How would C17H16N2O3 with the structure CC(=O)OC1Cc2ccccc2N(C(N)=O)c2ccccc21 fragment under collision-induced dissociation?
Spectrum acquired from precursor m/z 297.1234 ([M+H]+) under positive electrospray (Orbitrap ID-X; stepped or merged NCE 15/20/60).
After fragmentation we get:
mz,intensity,formula
237.102,100,C15H13N2O+
194.097,75,C14H12N+
193.089,28,C14H11N+
192.081,23,C14H10N+
179.073,14,C13H9N+
165.070,6,C13H9+
191.073,4,C14H9N+
220.076,3,C15H10NO+
167.086,3,C13H11+
